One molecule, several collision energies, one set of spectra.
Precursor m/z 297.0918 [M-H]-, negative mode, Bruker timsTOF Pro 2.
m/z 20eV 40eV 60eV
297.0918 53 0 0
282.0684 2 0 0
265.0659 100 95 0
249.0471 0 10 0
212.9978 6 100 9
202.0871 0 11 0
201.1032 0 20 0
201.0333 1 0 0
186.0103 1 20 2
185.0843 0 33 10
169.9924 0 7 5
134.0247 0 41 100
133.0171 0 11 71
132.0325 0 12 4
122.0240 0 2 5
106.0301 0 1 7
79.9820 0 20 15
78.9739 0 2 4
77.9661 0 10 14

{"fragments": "265.0659 C12H13N2O3S-; 212.9978 C7H5N2O4S-; 202.0871 C12H12NO2-; 186.0103 C6H6N2O3S-; 79.9820 H2NO2S-; 77.9661 NO2S-", "formula": "C13H18N2O4S", "smiles": "C1CCCC1C(=O)Nc1cc(S(N)(=O)=O)ccc1OC"}
